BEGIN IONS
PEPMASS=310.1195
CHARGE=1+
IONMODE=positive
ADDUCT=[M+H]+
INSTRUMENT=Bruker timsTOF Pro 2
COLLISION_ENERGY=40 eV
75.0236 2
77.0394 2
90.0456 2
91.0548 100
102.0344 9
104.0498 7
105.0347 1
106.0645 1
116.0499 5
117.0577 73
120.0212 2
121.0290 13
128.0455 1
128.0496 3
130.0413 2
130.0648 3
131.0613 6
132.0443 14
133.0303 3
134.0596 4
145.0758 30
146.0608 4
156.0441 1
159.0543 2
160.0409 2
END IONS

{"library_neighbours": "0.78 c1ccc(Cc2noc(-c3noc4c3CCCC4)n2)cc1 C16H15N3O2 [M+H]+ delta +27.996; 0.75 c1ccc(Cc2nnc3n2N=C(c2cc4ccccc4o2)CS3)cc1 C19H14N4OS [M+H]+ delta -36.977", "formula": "C17H15N3O3", "precursor_ion": "C17H16N3O3+", "groups": "amide, benzene ring", "smiles": "NC(=O)c1ccccc1OCc1nc(Cc2ccccc2)no1"}
